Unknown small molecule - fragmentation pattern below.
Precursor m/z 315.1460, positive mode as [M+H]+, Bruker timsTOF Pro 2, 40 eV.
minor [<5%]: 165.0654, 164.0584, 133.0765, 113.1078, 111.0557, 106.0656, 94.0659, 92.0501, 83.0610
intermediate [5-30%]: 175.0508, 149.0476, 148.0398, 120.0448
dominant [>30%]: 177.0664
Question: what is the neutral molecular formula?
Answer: C16H18N4O3
Question: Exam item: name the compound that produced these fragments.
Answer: 5-{[(3-cyclopentyl-1,2,4-oxadiazol-5-yl)methyl]amino}-3-methyl-2,3-dihydro-1,3-benzoxazol-2-one
Question: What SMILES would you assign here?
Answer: Cn1c(=O)oc2ccc(NCc3nc(C4CCCC4)no3)cc21
